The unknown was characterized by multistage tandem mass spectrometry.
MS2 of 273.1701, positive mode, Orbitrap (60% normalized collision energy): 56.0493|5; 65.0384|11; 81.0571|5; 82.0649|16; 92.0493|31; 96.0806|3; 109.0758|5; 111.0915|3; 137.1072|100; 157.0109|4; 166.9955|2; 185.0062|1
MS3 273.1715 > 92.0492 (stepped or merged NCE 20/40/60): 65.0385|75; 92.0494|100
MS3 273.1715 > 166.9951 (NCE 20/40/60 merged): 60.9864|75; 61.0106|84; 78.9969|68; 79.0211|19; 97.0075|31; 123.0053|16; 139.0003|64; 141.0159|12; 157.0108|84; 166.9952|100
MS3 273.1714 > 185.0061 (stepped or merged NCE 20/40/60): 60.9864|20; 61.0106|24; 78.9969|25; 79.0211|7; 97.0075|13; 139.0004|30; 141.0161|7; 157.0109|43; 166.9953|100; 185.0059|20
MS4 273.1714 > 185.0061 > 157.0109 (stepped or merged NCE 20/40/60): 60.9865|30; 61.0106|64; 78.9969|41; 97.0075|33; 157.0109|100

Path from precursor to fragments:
C15H21N4O+ -(C9H15N3O)-> C6H6N+
{"adduct": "[M+H]+", "formula": "C15H20N4O", "smiles": "Cc1nn(C)c(C)c1C(C)C(=O)NCc1cccnc1"}
